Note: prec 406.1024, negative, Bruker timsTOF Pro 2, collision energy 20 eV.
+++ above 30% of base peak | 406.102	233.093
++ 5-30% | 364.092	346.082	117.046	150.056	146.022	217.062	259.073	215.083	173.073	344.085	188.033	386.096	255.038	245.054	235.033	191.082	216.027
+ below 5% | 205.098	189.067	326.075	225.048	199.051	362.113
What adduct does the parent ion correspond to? [M-H]-
What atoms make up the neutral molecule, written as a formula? C19H16F3N3O4
Molecular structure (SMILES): CC(=O)N1CC(C(=O)NCC(=O)Nc2ccc(F)c(F)c2F)Oc2ccccc21
